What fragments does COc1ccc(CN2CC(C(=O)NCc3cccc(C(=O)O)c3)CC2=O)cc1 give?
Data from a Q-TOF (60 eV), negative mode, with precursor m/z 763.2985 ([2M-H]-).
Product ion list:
	188.071, 1.00 = C11H10NO2-
	246.078, 0.04 = C13H12NO4-
	275.104, 0.22 = C14H15N2O4-
	337.156, 0.14 = C20H21N2O3-
	381.146, 0.54 = C21H21N2O5-
Ion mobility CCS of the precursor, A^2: 261.6
